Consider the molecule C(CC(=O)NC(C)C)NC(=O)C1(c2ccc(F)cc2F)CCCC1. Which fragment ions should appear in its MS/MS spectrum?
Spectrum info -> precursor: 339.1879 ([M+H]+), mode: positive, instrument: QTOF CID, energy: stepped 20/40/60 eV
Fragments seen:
[339.1883,9][C18H25F2N2O2+] [280.1148,38][C15H16F2NO2+] [181.0831,55][C11H11F2+]
[127.0362,100][C7H5F2+] [114.0921,4][C6H12NO+]
